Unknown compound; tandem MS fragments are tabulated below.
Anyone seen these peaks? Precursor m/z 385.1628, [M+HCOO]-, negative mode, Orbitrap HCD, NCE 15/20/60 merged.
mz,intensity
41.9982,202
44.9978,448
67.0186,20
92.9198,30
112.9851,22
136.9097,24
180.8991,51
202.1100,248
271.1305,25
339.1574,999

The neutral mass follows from [M+HCOO]- as 385.1628 - 44.9982 = 340.1646 Da.
24 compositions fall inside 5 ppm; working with C17H20N6O2 (-0.5 ppm; RDBE 11).
Major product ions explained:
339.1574 C17H19N6O2-, loss of formic acid from the adduct (CH2O2)
202.1100 C10H12N5-, loss of C8H9NO4
41.9982 CNO-, loss of C17H21N5O3; cyanate
All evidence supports C17H20N6O2 with the connectivity Cc1cc(C)n(-c2cc(NCCNC(=O)c3ccco3)nc(C)n2)n1.
